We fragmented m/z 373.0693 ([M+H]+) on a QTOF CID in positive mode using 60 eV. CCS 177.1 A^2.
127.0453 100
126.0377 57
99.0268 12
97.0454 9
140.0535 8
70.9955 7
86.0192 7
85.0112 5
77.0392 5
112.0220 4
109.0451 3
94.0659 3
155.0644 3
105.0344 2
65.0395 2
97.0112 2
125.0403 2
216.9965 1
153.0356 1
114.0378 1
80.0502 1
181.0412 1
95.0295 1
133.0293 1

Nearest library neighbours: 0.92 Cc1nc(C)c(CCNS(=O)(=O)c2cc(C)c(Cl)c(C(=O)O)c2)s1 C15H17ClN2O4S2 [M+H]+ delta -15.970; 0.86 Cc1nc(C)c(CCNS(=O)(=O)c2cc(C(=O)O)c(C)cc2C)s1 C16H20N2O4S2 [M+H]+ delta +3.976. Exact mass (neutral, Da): 372.0614. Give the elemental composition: C15H17FN2O4S2. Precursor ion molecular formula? C15H18FN2O4S2+. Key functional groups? carboxylic acid; sulfonamide; benzene ring; thiazole; aryl fluoride. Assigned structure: c1(C)nc(C)sc1CCNS(=O)(=O)c1cc(C)cc(C(=O)O)c1F.
